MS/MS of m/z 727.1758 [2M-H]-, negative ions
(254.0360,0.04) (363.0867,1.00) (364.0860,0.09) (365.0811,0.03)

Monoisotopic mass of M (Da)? 364.0927
Candidate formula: C14H21FN2O4S2
Instrument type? Bruker timsTOF Pro 2
CE: stepped 20/40 eV
CCS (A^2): 247.6
